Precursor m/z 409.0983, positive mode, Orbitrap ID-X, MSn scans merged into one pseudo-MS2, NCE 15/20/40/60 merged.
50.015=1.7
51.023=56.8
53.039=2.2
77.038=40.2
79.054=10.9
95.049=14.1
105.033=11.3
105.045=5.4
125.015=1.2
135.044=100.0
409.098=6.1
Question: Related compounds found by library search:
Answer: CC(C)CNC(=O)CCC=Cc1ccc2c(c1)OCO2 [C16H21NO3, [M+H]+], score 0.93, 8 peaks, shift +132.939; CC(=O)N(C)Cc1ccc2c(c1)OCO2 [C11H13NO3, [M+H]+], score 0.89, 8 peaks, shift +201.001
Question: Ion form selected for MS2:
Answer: [M+H]+
Question: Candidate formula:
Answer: C19H21ClN2O4S
Question: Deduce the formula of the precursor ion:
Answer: C19H22ClN2O4S+
Question: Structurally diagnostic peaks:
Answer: 135.044 = methylenedioxybenzyl or methoxybenzoyl, 77.038 = phenyl
Question: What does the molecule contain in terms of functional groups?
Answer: tertiary amine, sulfonamide, benzene ring, piperazine, aryl chloride
Question: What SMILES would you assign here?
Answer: O=S(=O)(Cc1ccccc1Cl)N1CCN(Cc2ccc3c(c2)OCO3)CC1
Question: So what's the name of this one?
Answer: 1-(1,3-benzodioxol-5-ylmethyl)-4-[(2-chlorobenzyl)sulfonyl]piperazine
